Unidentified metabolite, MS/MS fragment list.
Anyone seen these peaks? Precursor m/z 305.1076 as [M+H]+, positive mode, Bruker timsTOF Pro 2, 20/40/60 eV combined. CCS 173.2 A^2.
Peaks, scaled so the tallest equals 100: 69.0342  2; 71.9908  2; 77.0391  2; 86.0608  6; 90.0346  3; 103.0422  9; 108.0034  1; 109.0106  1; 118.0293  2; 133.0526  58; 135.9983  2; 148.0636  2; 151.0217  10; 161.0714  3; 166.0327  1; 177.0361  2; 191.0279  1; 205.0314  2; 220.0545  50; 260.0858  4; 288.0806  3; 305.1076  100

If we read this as [M+H]+, the neutral should be 305.1076 - 1.0073 = 304.1003 Da.
10 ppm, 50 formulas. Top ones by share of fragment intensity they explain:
C12H21N2O3PS -2.4 ppm, 98%
C14H16N4O2S +3.0 ppm, 100%
C9H17ClN8S +5.9 ppm, 98%
C11H14F2N4O4 +6.6 ppm, 99%
Final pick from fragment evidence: C14H16N4O2S, at +3.0 ppm, RDBE 9.
Candidate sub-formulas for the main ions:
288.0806 C14H14N3O2S+, loss of ammonia (H3N)
260.0858 C13H14N3OS+, loss of formamide (or NH3 + CO) (CH3NO)
220.0545 C10H10N3OS+, loss of C4H7NO
86.0608 C4H8NO+, loss of C10H9N3OS
Interpreted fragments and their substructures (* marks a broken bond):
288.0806 *C(=O)C1(C)CN(c2nnc(-c3ccc(OC)cc3)s2)C1
260.0858 *C1(C)CN(c2nnc(-c3ccc(OC)cc3)s2)C1
So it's COc1ccc(-c2nnc(N3CC(C)(C(N)=O)C3)s2)cc1, which fits C14H16N4O2S.
